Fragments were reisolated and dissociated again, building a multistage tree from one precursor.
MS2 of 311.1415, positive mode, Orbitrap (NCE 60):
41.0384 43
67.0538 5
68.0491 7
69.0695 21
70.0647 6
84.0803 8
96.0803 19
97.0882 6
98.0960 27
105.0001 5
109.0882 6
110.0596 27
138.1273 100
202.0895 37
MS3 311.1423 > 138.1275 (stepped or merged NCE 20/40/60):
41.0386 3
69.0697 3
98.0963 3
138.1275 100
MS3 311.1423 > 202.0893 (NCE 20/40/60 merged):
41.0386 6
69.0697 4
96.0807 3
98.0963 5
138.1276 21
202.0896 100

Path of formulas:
C15H23N2O3S+ -(C6H7NO3S)-> C9H16N+
C15H23N2O3S+ -(C6H7NO)-> C9H16NO2S+
1. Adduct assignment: [M+H]+
2. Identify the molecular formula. C15H22N2O3S
3. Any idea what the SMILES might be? Cc1cnccc1OCC1CCN(S(=O)(=O)C2CC2)CC1
